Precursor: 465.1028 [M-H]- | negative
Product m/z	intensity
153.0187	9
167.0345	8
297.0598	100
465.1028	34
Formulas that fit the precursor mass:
C15H26ClF6O5P (-2.1 ppm), C21H22O12 (-2.3 ppm), C21H18F4N4O2S (+3.0 ppm), C12H25Cl2FN8O4S (+4.3 ppm); 197 CHNOPSFCl formulas within 5 ppm
Which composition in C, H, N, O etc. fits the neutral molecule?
C21H22O12
Can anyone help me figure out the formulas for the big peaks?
297.0598 C13H13O8-; 167.0345 C8H7O4-; 153.0187 C7H5O4-
What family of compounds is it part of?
Phenylpropanoids and polyketides > Tannins > Hydrolyzable tannins
Identify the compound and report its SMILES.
COc1cc(C(=O)O)ccc1OC1OC(COC(=O)c2ccc(O)c(O)c2)C(O)C(O)C1O
Instrument:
Orbitrap ID-X
Energy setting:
20% (normalized)
